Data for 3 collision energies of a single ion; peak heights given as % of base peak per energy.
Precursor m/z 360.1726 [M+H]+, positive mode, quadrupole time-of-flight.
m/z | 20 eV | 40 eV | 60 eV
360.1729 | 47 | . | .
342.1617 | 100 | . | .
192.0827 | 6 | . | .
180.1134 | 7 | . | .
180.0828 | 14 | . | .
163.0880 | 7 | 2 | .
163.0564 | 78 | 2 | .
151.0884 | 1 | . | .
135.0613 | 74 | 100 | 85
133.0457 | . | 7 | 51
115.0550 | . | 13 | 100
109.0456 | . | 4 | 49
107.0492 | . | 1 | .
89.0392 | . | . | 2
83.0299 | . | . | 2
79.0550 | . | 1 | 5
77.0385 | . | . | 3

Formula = C19H22FN3O3
Smiles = Cc1noc(C2CC(O)C(CNC(=O)C3(c4ccccc4F)CC3)C2)n1
